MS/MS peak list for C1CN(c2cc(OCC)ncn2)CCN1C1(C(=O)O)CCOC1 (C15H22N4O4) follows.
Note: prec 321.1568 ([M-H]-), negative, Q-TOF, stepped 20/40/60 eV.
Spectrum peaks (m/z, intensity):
- strong (over 30%): 247.156 [C13H19N4O-]; 321.157 [C15H21N4O4-]
- medium (5 to 30%): 82.065 [C5H8N-]; 122.035 [C5H4N3O-]; 164.083 [C8H10N3O-]; 207.124 [C10H15N4O-]; 259.156 [C14H19N4O-]
- weak (up to 5%): 109.028 [C6H5O2-]; 110.035 [C4H4N3O-]; 136.052 [C6H6N3O-]; 138.067 [C6H8N3O-]; 178.099 [C9H12N3O-]; 219.123 [C11H15N4O-]
